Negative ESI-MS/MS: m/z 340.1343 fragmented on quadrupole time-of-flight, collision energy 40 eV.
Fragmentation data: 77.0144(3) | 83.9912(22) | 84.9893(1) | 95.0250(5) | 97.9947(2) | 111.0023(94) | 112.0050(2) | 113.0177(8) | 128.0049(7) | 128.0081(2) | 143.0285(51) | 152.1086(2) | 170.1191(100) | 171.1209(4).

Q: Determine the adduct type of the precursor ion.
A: [M-H]-
Q: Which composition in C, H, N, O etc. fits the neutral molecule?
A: C15H23N3O4S
Q: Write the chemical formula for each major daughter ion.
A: 170.1191 C9H16NO2-, 143.0285 C5H7N2OS-, 128.0049 C4H4N2OS-, 113.0177 C4H5N2S-, 111.0023 C4H3N2S-, 83.9912 C3H2NS-
Q: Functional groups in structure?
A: carboxylic acid, methoxy, urea, thiazole
Q: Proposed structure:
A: N(C(=O)Nc1nc(COC)cs1)C(C)C1CC(C(=O)O)C1(C)C
